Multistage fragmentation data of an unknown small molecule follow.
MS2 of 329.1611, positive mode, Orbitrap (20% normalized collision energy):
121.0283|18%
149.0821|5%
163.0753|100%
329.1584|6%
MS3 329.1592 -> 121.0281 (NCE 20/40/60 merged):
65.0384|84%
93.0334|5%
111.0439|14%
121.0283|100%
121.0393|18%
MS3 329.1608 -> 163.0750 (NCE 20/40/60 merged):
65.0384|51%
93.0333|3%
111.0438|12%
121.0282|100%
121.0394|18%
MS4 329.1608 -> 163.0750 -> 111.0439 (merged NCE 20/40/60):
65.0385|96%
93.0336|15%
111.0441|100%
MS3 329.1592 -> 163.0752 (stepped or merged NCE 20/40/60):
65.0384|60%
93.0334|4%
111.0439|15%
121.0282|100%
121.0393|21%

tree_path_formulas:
C17H21N4O3+ -(C10H16N4O)-> C7H5O2+
C17H21N4O3+ -(C7H10N4O)-> C10H11O2+ -(C4H4)-> C6H7O2+
1. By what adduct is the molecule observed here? [M+H]+
2. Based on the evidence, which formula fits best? C17H20N4O3
3. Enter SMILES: CC(C)Oc1ccc(C(=O)NCCNC(=O)c2cnccn2)cc1
4. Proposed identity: N-{2-[(4-isopropoxybenzoyl)amino]ethyl}-2-pyrazinecarboxamide
